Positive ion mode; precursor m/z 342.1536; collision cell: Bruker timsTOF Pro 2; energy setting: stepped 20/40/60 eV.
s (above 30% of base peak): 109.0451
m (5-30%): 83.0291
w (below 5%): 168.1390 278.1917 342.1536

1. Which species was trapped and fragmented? [M+H]+
2. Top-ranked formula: C17H24FNO3S
3. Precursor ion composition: C17H25FNO3S+
4. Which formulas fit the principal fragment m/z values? 109.0451 C7H6F+
5. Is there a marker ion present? 109.0451 = fluorobenzyl
6. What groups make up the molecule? amide; sulfone; benzene ring; aryl fluoride
7. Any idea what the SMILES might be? CC(C(=O)NCC1CCCCC1)S(=O)(=O)Cc1ccc(F)cc1
